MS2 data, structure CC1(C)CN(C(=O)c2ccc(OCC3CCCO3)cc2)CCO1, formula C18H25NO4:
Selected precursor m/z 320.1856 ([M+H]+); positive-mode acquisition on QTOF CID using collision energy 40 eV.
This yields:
strong (>30%): 121.029 [C7H5O2+]
medium (5-30%): 85.065 [C5H9O+] 205.086 [C12H13O3+] 93.034 [C6H5O+]
weak (<5%): 107.050 [C7H7O+] 67.055 [C5H7+] 218.117 [C13H16NO2+]
